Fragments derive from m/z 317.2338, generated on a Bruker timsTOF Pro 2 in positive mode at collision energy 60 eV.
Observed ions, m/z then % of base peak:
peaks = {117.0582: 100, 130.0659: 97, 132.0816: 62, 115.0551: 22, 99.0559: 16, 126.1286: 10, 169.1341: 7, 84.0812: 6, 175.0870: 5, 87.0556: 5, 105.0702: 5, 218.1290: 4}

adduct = [M+H]+
formula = C18H28N4O
smiles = CC1CCN(CCNC(=O)N2CCCC2c2cccnc2)CC1
